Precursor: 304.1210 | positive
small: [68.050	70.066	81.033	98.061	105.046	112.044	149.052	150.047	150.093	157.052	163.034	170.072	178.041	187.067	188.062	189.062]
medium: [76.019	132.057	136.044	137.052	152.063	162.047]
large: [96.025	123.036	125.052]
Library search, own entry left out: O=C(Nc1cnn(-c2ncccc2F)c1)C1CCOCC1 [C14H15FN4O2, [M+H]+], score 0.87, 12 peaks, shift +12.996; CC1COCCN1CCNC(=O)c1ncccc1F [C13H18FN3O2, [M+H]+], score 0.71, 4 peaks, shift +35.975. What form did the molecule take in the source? [M+H]+. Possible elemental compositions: C9H17F4N5S (-1.2 ppm), C14H14FN5O2 (+1.9 ppm), C17H21NS2 (+7.2 ppm); 36 CHNOPSFCl formulas within 10 ppm. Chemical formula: C14H14FN5O2. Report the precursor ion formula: C14H15FN5O2+. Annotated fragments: 162.047 C8H5FN3+; 98.061 C5H8NO+; 96.025 C5H3FN+; 81.033 C5H5O+; 70.066 C4H8N+. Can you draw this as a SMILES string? NC(=O)C1CCC1C(=O)Nc1cnn(-c2ncccc2F)c1. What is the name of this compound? N1-[1-(3-fluoropyridin-2-yl)-1H-pyrazol-4-yl]cyclobutane-1,2-dicarboxamide. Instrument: Bruker timsTOF Pro 2. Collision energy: 60 eV. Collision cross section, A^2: 168.4.
